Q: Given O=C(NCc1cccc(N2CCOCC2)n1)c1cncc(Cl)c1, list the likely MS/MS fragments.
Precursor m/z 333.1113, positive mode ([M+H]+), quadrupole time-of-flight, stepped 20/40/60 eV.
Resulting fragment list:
s [30-100%]: 333.1132. m [5-30%]: 177.1032 133.0770 111.9958 120.0714 106.0659 139.9906. w [0-5%]: 132.0703 147.0928 92.0504.
